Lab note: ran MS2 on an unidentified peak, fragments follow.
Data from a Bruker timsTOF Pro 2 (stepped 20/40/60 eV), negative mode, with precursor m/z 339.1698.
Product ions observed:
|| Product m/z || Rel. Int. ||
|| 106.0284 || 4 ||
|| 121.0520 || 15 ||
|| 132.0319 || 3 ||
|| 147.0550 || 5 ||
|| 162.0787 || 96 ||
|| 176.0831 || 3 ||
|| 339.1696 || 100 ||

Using [M-H]-, the arithmetic 339.1698 + 1.0073 gives 340.1771 Da for M.
39 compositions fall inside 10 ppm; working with C16H20N8O (+3.1 ppm; RDBE 11).
Explaining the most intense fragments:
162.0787 C7H8N5-, loss of C9H11N3O
147.0550 C8H7N2O-, loss of C8H12N6
Match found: C16H20N8O / Cc1nc(NC2CC(=O)N(C)C2c2ccnn2C)c2cnn(C)c2n1
